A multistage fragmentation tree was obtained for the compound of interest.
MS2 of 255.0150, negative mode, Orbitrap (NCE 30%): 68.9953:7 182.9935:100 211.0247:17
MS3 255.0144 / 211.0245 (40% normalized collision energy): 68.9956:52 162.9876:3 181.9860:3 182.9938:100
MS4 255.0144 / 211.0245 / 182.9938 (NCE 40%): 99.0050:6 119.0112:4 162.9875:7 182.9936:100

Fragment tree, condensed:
C8H7ClF3N2O2-, minus CO2 gives C7H7ClF3N2-, minus C2H4 gives C5H3ClF3N2-
- So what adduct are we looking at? [M-H]-
- Give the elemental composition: C8H8ClF3N2O2
- Annotation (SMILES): Cc1c(Cl)c(C(F)(F)F)nn1C(C)C(=O)O
